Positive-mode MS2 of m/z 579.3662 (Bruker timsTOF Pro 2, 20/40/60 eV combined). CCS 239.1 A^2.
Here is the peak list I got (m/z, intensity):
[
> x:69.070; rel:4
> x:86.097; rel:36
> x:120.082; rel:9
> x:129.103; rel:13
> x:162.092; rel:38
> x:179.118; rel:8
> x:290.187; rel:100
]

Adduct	[2M+H]+
Formula	C16H23N3O2
Smiles	CC(=O)Nc1cccc(C(C)NC(=O)NCC2CCC2)c1
